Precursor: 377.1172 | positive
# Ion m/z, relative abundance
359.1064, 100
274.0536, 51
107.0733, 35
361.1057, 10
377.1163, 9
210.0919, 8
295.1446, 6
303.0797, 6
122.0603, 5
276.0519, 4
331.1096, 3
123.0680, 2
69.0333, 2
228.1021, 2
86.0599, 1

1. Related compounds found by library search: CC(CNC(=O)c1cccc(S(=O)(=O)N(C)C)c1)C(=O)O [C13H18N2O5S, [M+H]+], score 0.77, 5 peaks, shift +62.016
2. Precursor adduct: [M+H]+
3. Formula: C18H20N2O5S
4. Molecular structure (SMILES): Cc1cccc(NS(=O)(=O)c2cccc(C(=O)NCC(C)C(=O)O)c2)c1
5. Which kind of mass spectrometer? Bruker timsTOF Pro 2
6. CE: 20 eV
7. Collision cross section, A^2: 185.0
